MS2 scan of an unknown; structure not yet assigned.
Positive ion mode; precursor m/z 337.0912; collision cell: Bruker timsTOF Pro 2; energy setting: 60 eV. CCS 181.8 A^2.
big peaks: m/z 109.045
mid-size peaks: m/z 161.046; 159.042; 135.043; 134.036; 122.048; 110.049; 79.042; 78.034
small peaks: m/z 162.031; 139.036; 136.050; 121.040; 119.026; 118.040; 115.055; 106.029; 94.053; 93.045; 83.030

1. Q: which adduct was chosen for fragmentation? [M+H]+
2. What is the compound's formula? C15H11F3N4O2
3. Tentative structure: O=C(NC(c1ccccc1)C(F)(F)F)c1ccc2n[nH]c(=O)n2c1
